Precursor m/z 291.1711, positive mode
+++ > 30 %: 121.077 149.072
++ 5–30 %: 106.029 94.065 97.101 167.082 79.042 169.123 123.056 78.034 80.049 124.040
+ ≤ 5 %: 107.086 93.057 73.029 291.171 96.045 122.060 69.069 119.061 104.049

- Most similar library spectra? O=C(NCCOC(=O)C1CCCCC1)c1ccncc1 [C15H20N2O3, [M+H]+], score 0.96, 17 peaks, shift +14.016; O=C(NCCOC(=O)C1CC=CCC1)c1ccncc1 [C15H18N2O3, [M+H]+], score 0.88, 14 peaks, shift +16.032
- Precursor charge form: [M+H]+
- What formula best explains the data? C16H22N2O3
- Resolved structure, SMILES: c1cnccc1C(=O)NCCOC(=O)C1CCCC(C)C1
- Title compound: 2-[(pyridin-4-yl)formamido]ethyl 3-methylcyclohexane-1-carboxylate
- Instrument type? Bruker timsTOF Pro 2
- Which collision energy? 40 eV
- CCS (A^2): 180.7
